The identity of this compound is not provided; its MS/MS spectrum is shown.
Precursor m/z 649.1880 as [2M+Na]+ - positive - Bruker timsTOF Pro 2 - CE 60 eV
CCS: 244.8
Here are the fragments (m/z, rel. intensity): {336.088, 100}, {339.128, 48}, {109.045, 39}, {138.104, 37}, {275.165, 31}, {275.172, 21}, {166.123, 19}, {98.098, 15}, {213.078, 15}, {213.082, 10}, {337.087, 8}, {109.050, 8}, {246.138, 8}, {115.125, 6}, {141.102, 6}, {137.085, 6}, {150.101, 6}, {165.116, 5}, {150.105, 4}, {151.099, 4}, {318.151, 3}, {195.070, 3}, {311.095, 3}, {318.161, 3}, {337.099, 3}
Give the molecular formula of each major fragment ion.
336.088 C14H19NNaO5S+, 166.123 C10H16NO+, 137.085 C8H11NO+
m/z 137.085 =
C8H11NO+
MolecularFormula:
C14H19NO5S
Hydrogen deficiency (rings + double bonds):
6
Write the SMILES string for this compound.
COc1cc(OC)cc(C(=O)NCC2CCS(=O)(=O)C2)c1
Which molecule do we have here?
N-[(1,1-dioxo-1lambda6-thiolan-3-yl)methyl]-3,5-dimethoxybenzamide
